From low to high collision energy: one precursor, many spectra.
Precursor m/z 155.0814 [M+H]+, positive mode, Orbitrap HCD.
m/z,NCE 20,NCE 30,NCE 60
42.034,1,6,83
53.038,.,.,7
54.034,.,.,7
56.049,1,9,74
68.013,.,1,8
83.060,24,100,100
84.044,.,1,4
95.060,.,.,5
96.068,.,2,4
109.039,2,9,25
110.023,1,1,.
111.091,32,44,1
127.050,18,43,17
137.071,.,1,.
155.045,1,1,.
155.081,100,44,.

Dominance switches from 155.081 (C7H11N2O2+) to 83.060 (C4H7N2+) across the collision energy range.
Assigned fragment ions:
127.050 C5H7N2O2+; 111.091 C6H11N2+; 109.039 C5H5N2O+; 83.060 C4H7N2+
Determine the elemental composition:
C7H10N2O2
Q: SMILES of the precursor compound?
CCn1cc(C(=O)O)c(C)n1
